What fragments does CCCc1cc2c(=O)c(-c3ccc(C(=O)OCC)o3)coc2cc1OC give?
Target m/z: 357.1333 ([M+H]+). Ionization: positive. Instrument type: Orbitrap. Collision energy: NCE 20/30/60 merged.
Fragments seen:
**Medium (5-30%)** 63.0226	197.0596	226.0629	227.1065	329.1021	357.1331
**Large (above 30% of base peak)** 255.1016	311.0916
